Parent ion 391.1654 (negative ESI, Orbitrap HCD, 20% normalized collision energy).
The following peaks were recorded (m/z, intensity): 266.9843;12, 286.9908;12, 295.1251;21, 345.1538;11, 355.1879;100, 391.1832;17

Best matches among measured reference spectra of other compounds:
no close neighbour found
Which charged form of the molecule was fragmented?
[M+Cl]-
Formulas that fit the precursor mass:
C18H24N6O2 (-0.2 ppm), C18H32N2OS2 (+1.1 ppm), C13H25ClN10 (+2.2 ppm), C13H24F4N6O (+3.4 ppm); 23 CHNOPSFCl formulas within 5 ppm
Molecular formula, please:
C18H24N6O2
How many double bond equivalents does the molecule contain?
10
Which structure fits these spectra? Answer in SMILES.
Cc1cn[nH]c1C(=O)N1CCN(C(=O)c2[nH]ncc2C)C2CCCCC21
